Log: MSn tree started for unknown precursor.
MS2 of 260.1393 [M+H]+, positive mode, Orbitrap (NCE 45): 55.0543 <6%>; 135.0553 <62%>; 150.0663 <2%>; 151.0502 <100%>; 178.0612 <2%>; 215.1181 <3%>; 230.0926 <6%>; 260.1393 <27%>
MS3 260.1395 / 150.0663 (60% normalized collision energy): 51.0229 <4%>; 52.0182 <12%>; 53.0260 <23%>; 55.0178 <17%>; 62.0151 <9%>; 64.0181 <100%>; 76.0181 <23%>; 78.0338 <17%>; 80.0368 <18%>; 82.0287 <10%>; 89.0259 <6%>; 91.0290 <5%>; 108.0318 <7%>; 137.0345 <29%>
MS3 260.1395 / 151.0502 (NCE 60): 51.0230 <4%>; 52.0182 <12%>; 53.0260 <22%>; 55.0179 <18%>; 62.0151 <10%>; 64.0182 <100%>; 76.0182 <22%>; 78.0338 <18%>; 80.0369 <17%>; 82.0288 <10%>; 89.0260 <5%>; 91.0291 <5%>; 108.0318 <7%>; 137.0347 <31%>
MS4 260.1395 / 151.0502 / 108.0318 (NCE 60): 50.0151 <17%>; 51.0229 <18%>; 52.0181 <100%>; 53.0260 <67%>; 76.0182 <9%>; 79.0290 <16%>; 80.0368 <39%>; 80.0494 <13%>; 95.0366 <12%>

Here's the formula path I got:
C14H18N3O2+, minus C7H10O gives C7H8N3O+
Formula: C14H17N3O2
Smiles: COc1cc(-c2noc(C(C)(C)C3CC3)n2)ccn1
